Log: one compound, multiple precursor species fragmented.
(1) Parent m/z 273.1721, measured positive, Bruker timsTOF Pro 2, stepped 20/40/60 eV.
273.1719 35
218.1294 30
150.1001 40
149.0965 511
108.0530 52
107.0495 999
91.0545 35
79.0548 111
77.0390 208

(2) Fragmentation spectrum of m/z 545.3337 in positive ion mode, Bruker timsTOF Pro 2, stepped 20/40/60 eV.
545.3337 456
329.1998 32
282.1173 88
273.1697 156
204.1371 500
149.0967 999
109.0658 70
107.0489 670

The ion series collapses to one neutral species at 272.1648 from 273.1721 as [M+H]+; 272.1632 from 545.3337 as [2M+H]+.
formula	C15H20N4O
fragments	from the [2M+H]+ precursor, 273.1697 C15H21N4O+; 204.1371 C13H18NO+; 149.0967 C10H13O+; 109.0658 C7H9O+; 107.0489 C7H7O+
smiles	CC(C)Oc1ccccc1CN1CC(n2ccnn2)C1
name	1-(1-{[2-(propan-2-yloxy)phenyl]methyl}azetidin-3-yl)-1H-1,2,3-triazole
